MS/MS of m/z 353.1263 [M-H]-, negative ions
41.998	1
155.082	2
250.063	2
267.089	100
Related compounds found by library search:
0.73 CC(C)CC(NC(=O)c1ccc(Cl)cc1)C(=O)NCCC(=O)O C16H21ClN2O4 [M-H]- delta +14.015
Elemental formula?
C17H23ClN2O4
Assign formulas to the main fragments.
267.089 C13H16ClN2O2-
Neutral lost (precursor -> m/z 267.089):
C4H6O2
Tentative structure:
COC(=O)CCNC(=O)C(CC(C)C)NC(=O)c1ccc(Cl)cc1
Instrument:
Orbitrap ID-X
Which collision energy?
NCE 20
